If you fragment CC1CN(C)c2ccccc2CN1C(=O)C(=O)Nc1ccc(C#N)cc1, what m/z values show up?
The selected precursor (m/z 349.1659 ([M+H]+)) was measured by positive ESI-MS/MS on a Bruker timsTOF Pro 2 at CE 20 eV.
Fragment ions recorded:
INTENSE, > 30 %: m/z 160.113 [C11H14N+] / 230.093 [C12H12N3O2+] / 349.166 [C20H21N4O2+]
MODERATE, 5–30 %: m/z 120.081 [C8H10N+] / 203.119 [C12H15N2O+]
CCS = 190.9
